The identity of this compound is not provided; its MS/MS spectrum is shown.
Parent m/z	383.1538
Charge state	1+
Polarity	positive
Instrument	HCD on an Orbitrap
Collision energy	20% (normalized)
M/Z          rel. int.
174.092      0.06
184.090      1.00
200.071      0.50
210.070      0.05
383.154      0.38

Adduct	[M+H]+
Formula	C20H22N4O2S
Groups	amide; secondary amine; benzene ring; piperidine; thiazole
Smiles	Cc1oc(-c2ccccc2)nc1CC(=O)Nc1ncc(C2CCNCC2)s1
